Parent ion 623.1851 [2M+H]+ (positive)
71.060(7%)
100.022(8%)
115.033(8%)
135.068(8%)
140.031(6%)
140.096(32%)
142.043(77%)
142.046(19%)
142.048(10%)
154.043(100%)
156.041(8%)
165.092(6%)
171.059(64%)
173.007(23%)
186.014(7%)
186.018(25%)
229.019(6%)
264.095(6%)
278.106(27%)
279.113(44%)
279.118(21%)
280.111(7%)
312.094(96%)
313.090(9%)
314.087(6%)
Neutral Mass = 311.0875
Formula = C12H17N5OS2
Fragments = 171.059 C7H11N2OS+; 142.043 C5H8N3S+
Smiles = n1nc(NC2CC2)sc1SCc1nnc(C(C)(C)C)o1
Name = 5-{[(5-tert-butyl-1,3,4-oxadiazol-2-yl)methyl]sulfanyl}-N-cyclopropyl-1,3,4-thiadiazol-2-amine
Instrument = Bruker timsTOF Pro 2
Collision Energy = 60 eV
Ccs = 241.7
